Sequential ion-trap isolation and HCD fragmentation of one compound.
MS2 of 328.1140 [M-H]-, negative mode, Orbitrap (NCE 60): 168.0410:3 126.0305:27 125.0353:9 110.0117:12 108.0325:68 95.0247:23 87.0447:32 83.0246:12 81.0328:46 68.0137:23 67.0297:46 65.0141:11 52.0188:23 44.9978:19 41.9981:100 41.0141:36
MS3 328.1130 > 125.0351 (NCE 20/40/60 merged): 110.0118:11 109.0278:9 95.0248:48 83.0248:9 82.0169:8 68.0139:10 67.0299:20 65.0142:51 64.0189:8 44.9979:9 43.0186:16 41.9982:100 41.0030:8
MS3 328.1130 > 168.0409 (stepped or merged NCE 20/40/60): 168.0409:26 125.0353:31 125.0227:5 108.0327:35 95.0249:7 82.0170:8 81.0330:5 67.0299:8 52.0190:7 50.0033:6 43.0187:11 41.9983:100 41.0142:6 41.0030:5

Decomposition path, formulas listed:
C13H18N3O7- -(C8H13NO5)-> C5H5N2O2-
C13H18N3O7- -(C7H12O4)-> C6H6N3O3-
FORMULA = C13H19N3O7
CLASS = Pyrimidine nucleosides
SMILES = O1C(COC(=O)C(C)C)C(O)C(O)C1n1ccc(NO)nc1=O
